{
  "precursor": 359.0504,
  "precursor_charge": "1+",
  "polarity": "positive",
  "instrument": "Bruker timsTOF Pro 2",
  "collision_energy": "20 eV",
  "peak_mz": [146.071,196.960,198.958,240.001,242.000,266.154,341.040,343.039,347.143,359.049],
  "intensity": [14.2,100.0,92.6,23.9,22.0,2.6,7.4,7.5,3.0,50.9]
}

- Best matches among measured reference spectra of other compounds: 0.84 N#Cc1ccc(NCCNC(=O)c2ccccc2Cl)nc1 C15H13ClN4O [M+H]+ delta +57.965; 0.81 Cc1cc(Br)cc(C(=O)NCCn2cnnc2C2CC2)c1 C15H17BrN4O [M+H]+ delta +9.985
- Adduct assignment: [M+H]+
- Determine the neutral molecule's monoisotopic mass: 358.0429
- Best-fit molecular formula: C16H15BrN4O
- Which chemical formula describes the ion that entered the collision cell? C16H16BrN4O+
- Observed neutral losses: H2O (water) to 341.040
- Does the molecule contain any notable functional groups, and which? amide; nitrile; benzene ring; pyridine; aryl bromide
- Connectivity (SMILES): Cc1ccc(Br)cc1C(=O)NCCNc1ccc(C#N)cn1
